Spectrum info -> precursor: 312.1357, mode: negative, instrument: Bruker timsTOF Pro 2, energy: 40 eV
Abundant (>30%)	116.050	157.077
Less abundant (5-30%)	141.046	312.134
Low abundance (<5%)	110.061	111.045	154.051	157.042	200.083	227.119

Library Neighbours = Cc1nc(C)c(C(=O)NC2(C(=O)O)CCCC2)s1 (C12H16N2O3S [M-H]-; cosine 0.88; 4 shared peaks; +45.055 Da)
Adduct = [M-H]-
Neutral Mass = 313.1426
Formula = C17H19N3O3
Precursor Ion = C17H18N3O3-
Rdbe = 10
Groups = carboxylic acid, amide, benzene ring, pyrazole
Smiles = Cc1nn(-c2ccccc2)cc1C(=O)NC1CCC(C(=O)O)C1
